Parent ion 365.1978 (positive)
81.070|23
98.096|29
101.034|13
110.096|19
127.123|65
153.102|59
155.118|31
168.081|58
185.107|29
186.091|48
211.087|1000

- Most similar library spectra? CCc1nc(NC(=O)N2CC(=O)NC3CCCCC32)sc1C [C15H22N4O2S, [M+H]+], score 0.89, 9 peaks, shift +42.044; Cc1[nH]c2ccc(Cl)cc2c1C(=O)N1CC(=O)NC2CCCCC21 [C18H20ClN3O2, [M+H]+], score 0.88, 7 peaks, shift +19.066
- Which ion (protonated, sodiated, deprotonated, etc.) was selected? [M+H]+
- Neutral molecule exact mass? 364.1899
- Give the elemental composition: C21H24N4O2
- Compute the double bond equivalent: 12
- Does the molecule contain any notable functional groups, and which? lactam, urea, benzene ring, pyridine, piperazine
- Annotated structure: Cc1nc(NC(=O)N2CC(=O)NC3CCCCC32)ccc1-c1ccccc1
- Instrument: Orbitrap ID-X
- CE: NCE 45
